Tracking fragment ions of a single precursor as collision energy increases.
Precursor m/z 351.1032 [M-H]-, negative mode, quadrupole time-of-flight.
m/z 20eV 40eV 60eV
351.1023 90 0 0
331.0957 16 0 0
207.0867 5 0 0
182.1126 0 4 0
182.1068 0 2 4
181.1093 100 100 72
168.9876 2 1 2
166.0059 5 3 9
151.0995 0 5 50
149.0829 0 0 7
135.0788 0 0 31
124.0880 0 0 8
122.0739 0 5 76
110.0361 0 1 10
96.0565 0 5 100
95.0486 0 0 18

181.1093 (C8H13N4O-) is most intense at low collision energy but is overtaken by 96.0565 (C4H6N3-) at high collision energy.
Formula: C16H18ClFN4O2
Smiles: Cc1nnc(C2OCCC2CNC(=O)Cc2cccc(Cl)c2F)[nH]1
